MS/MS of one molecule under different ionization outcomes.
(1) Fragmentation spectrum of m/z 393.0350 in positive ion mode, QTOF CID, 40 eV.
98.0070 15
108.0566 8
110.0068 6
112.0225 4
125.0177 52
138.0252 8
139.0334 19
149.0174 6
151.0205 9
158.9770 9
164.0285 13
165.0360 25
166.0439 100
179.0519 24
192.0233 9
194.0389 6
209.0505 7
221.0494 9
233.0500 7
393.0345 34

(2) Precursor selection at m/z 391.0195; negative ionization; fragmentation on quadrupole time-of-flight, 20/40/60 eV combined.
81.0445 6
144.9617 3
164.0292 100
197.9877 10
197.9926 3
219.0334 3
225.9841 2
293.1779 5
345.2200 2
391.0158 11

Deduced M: 392.0277 from 393.0350 as [M+H]+; 392.0268 from 391.0195 as [M-H]-.
FORMULA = C17H14Cl2N4OS
FRAGMENTS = from the [M+H]+ precursor, 192.0233 C8H6N3OS+; 166.0439 C7H8N3S+; 164.0285 C7H6N3S+; 158.9770 C7H5Cl2+; 125.0177 C5H5N2S+
SMILES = Cn1cc(-c2ncc(C(=O)NC3CC3c3cccc(Cl)c3Cl)s2)cn1
